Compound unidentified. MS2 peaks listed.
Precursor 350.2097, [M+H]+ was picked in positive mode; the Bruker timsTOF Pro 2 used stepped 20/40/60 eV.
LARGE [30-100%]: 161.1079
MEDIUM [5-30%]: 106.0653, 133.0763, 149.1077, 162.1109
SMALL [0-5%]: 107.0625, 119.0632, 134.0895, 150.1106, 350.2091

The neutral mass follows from [M+H]+ as 350.2097 - 1.0073 = 349.2024 Da.
For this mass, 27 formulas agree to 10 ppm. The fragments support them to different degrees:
C16H24FN7O -0.6 ppm, 87%
C18H28ClN5 -2.6 ppm, 87%
C19H23N7 +2.7 ppm, 86%
Candidate C19H23N7 preferred (+2.7 ppm, RDBE 12); candidates such as C18H28ClN5 achieve the same coverage only with more heteroatom kinds.
Breaking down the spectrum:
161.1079 C10H13N2+, loss of C9H11N5
149.1077 C9H13N2+, loss of C10H11N5
133.0763 C8H9N2+, loss of C11H15N5
Substructure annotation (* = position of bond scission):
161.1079 *Cc1ccc(N2CCCC2)nc1
149.1077 *c1ccc(N2CCCC2)nc1
Confirmed: Cc1cc(C)n(-c2cncc(NCc3ccc(N4CCCC4)nc3)n2)n1 (C19H23N7).
